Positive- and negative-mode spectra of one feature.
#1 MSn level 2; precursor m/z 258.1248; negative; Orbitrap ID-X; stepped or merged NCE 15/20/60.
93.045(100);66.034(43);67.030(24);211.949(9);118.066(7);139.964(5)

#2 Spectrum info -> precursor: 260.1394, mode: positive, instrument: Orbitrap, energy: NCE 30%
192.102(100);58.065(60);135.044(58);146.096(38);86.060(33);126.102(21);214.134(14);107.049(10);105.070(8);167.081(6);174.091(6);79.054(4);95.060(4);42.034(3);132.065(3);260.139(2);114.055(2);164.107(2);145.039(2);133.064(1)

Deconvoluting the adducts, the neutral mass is 259.1321 from 258.1248 as [M-H]-, 259.1321 from 260.1394 as [M+H]+.
Question: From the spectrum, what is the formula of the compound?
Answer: C14H17N3O2
Question: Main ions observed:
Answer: from the [M-H]- precursor, 118.066 C8H8N-; 93.045 C5H5N2-; 67.030 C3H3N2-; 66.034 C4H4N-
Question: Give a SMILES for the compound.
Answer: CN(CCn1cccn1)C(C(=O)O)c1ccccc1
